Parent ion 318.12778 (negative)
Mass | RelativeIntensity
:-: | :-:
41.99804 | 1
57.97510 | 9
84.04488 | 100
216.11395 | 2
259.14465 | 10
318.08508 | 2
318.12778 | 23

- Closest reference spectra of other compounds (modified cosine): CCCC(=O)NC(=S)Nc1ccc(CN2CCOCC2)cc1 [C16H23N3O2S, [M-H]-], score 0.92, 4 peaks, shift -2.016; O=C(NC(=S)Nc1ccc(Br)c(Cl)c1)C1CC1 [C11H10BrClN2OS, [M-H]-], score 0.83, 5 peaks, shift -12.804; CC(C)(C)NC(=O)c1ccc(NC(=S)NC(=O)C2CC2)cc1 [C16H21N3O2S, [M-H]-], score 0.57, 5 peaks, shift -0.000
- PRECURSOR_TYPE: [M-H]-
- Mass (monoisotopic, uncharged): 319.1354
- Candidate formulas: C16H21N3O2S (-1.2 ppm), C13H19F2N3O4 (+2.2 ppm), C11H21F4N3OS (+2.9 ppm), C11H24F2NO5P (-3.0 ppm), C11H24F3N3S2 (-4.1 ppm); 23 CHNOPSFCl formulas within 5 ppm
- State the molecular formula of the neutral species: C16H21N3O2S
- Substructures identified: amide; aniline nitrogen; benzene ring
- Write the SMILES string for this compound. CCN(CC)C(=O)c1cccc(NC(=S)NC(=O)C2CC2)c1
- Structure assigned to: 3-{[(cyclopropylcarbonyl)carbamothioyl]amino}-N,N-diethylbenzamide
- Instrument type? Orbitrap ID-X
- Energy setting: NCE 15
